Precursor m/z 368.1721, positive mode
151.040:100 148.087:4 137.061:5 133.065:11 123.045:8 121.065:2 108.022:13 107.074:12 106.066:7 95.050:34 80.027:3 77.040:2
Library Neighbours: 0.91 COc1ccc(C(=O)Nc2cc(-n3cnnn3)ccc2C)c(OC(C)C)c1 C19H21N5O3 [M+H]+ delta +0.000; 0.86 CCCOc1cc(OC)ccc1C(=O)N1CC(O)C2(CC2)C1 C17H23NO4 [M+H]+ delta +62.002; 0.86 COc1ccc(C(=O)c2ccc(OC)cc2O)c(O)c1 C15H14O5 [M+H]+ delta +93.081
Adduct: [M+H]+
Candidate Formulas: C19H21N5O3 (+1.0 ppm), C11H22F5N5O3 (+1.5 ppm), C11H26ClN9OS (-5.8 ppm), C16H31ClNO4P (-8.4 ppm), C15H25N7S2 (+9.6 ppm); 58 CHNOPSFCl formulas within 10 ppm
Formula: C19H21N5O3
Fragments: 151.040 C8H7O3+; 107.074 C7H9N+; 95.050 C6H7O+
Rdbe: 12
Smiles: c1(OCCC)cc(OC)ccc1C(=O)Nc1cc(-n2cnnn2)ccc1C
Instrument: Bruker timsTOF Pro 2
Collision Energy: 60 eV
Ccs: 270.2
